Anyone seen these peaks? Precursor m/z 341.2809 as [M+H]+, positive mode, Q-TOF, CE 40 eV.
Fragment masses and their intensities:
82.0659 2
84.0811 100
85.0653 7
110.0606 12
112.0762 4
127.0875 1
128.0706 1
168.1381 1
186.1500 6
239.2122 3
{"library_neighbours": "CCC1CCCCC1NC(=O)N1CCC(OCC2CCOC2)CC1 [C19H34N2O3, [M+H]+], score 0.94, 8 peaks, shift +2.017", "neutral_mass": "340.2726", "candidate_formulas": "C19H36N2O3 (+3.0 ppm), C19H36F4 (-5.0 ppm), C14H34F2N6O (-7.6 ppm), C24H36O (-8.8 ppm); 6 CHNOPSFCl formulas within 10 ppm", "formula": "C19H36N2O3", "precursor_ion": "C19H37N2O3+", "fragments": "186.1500 C10H20NO2+, 112.0762 C6H10NO+, 110.0606 C6H8NO+, 85.0653 C5H9O+, 84.0811 C5H10N+", "diagnostic_ions": "84.0811 = tetrahydropyridinium (piperidine type)", "smiles": "C1CC(OCC2CCCO2)CCN1C(=O)NCC(CC)(CC)CC"}
